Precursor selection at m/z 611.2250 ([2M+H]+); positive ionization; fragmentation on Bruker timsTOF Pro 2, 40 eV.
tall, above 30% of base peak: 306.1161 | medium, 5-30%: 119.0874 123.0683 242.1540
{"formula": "C16H19NO3S", "smiles": "Cc1ccc(C)c(CS(=O)(=O)Cc2ccn(C)c(=O)c2)c1"}
